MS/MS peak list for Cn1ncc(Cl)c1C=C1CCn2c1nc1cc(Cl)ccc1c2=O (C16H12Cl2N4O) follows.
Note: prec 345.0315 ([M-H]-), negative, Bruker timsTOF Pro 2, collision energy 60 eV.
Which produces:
MZ:
72.973 87.996 115.005 115.028 140.023 180.031 216.008 216.046 267.022
INTENSITY:
0.203 1.000 0.092 0.023 0.031 0.022 0.072 0.052 0.025
assignment:
- - [C4H4ClN2-] - - - - - -
Collision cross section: 174.7
